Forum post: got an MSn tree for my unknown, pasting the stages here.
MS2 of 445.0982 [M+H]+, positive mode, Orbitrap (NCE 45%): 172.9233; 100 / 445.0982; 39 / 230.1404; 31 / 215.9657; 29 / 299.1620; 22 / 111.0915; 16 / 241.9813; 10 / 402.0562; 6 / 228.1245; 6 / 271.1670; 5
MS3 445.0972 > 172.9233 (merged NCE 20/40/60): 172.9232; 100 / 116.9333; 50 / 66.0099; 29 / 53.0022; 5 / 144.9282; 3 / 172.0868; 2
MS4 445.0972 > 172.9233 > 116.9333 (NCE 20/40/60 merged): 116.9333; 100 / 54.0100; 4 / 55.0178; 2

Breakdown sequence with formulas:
C19H22BrN6O2+ -(C14H20N6)-> C5H2BrO2+ -(C2O2)-> C3H2Br+
What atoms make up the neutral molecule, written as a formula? C19H21BrN6O2
Translate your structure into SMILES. Cc1nn(-c2ccc(N3CCN(C(=O)c4ccc(Br)o4)CC3)nn2)c(C)c1C
